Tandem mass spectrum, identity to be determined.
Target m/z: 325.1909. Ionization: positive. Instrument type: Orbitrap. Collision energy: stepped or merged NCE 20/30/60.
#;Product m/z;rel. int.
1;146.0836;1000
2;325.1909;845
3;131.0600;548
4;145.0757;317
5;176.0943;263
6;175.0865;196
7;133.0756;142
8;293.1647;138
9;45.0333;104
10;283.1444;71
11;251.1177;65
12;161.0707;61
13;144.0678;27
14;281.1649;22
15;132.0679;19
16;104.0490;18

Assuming [M+H]+, subtracting the adduct gives 325.1909 - 1.0073 = 324.1836 Da for the neutral.
Accurate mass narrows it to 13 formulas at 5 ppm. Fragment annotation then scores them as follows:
C20H24N2O2 -0.5 ppm, 100%
C15H25ClN6 +2.2 ppm, 90%
C13H24N8S -2.6 ppm, 72%
C17H25FN2O3 -4.0 ppm, 98%
C13H21FN8O +4.3 ppm, 93%
Selected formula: C20H24N2O2 (error -0.5 ppm, RDBE 10).
So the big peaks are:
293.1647 C19H21N2O+, loss of methanol (CH4O)
176.0943 C10H12N2O+, loss of C10H13O
175.0865 C10H11N2O+, loss of C10H14O
146.0836 C9H10N2+, loss of C11H15O2
145.0757 C9H9N2+, loss of C11H16O2
133.0756 C8H9N2+, loss of C12H16O2
131.0600 C8H7N2+, loss of C12H18O2
These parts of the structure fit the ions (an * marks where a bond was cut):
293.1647 *Cn1c(COc2cc(C)ccc2C(C)C)nc2ccccc21
176.0943 *Cc1nc2ccccc2n1COC
175.0865 *Cc1nc2ccccc2n1COC
146.0836 *Cc1nc2ccccc2n1C*
Candidate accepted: COCn1c(COc2cc(C)ccc2C(C)C)nc2ccccc21, C20H24N2O2.
